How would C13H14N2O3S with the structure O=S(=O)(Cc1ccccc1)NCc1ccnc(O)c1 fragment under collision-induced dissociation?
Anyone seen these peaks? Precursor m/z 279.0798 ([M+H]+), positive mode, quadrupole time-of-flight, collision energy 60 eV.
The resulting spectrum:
above 30% of base peak at m/z 78.034,91.054,95.036,105.045,123.056.
5-30% at m/z 65.038,77.026.
below 5% at m/z 76.018.
